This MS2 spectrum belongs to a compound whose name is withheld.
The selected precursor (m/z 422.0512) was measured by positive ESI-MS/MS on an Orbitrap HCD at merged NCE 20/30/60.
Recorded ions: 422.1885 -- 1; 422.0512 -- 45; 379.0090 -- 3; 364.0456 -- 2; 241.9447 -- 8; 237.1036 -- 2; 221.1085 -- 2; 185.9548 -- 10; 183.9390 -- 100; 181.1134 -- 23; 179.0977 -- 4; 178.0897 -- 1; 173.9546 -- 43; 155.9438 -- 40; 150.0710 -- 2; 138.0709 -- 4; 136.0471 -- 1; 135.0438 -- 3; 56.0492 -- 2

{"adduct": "[M+H]+", "neutral_mass": "421.0437", "precursor_ion": "C18H18BrFN3O3+", "fragments": "185.9548 C6H5BrNO+, 183.9390 C6H3BrNO+, 181.1134 C10H14FN2+, 173.9546 C5H5BrNO+, 155.9438 C5H3BrN+", "formula": "C18H17BrFN3O3", "rdbe": "11", "groups": "ester; amide; aniline nitrogen; benzene ring; pyridine; piperazine; aryl fluoride", "smiles": "O=C(OCC(=O)N1CCN(c2ccc(F)cc2)CC1)c1cncc(Br)c1", "name": "2-[4-(4-fluorophenyl)piperazin-1-yl]-2-oxoethyl 5-bromopyridine-3-carboxylate"}
